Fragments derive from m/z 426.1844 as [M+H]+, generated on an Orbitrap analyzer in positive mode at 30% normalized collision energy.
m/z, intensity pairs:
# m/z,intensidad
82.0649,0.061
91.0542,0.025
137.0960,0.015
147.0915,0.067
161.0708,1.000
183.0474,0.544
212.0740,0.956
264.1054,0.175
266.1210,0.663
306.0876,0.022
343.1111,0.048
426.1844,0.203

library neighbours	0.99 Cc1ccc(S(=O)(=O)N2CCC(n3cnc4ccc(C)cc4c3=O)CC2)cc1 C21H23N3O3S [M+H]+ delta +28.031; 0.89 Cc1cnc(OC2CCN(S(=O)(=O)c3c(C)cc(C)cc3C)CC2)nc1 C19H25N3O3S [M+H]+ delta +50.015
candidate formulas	C23H27N3O3S (-0.4 ppm), C19H31F3NO2PS (+1.4 ppm), C17H32ClF4NO2S (-1.7 ppm), C12H30ClF2N7O3S (-3.8 ppm), C20H25F6NO2 (-4.3 ppm); 73 CHNOPSFCl formulas within 5 ppm
formula	C23H27N3O3S
diagnostic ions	91.0542 = benzyl/tropylium
groups	sulfonamide; benzene ring; piperidine; pyrimidine
smiles	CCCc1ccc(S(=O)(=O)N2CCC(n3cnc4c(C)cccc4c3=O)CC2)cc1
name	8-METHYL-3-[1-(4-PROPYLBENZENESULFONYL)PIPERIDIN-4-YL]-3,4-DIHYDROQUINAZOLIN-4-ONE
